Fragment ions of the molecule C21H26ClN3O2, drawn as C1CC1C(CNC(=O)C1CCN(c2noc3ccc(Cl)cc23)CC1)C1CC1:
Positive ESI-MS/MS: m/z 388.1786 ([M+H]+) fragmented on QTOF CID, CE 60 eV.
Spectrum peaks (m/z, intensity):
mz_array: [235.0643, 207.0330, 194.0380, 181.0175, 180.0219, 167.0140, 154.0062, 152.9985, 151.9909, 138.0119, 126.9957, 126.0113, 125.0029, 123.9956, 111.0005, 99.0001, 90.0341, 82.0659, 80.0503]
intensity_array: [4, 14, 7, 100, 3, 6, 49, 43, 6, 3, 14, 6, 4, 8, 10, 9, 3, 21, 6]
assignment: ["C12H12ClN2O+", "C10H8ClN2O+", "C10H9ClNO+", "C8H6ClN2O+", "C9H7ClNO+", null, "C7H5ClNO+", null, "C7H3ClNO+", null, null, "C6H5ClN+", null, "C6H3ClN+", null, null, "C6H4N+", "C5H8N+", "C5H6N+"]
CCS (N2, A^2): 197.6
